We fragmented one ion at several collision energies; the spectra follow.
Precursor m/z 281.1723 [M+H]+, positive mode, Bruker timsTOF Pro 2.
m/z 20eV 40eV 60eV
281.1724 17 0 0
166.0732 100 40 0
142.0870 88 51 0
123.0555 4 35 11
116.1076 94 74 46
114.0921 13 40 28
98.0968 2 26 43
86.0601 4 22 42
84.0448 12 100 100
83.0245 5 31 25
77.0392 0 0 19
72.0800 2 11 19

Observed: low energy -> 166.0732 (C6H8N5O+) base peak; high energy -> 84.0448 (C4H6NO+) base peak.
Q: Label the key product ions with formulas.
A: 166.0732 C6H8N5O+; 142.0870 C7H12NO2+; 123.0555 C6H7N2O+; 116.1076 C6H14NO+; 114.0921 C6H12NO+; 98.0968 C6H12N+; 86.0601 C4H8NO+; 84.0448 C4H6NO+
Q: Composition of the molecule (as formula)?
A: C12H20N6O2
Q: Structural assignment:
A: CC1CN(C(=O)NCc2nnnn2C2CC2)CCCO1
